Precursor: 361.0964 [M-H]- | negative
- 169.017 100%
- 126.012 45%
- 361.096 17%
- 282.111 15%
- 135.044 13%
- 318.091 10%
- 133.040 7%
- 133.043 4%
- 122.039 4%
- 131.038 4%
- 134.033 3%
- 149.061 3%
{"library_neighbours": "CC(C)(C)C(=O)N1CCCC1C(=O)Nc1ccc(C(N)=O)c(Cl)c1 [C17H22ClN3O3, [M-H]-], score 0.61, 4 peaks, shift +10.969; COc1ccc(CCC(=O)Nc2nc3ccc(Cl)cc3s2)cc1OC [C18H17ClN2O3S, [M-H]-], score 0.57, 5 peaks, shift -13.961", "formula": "C18H19ClN2O4", "groups": "amide; methoxy; benzene ring; aryl chloride", "smiles": "COc1cc(CCC(=O)Nc2ccc(Cl)c(C(N)=O)c2)cc(OC)c1", "instrument": "Bruker timsTOF Pro 2", "collision_energy": "40 eV", "ccs": "189.0"}
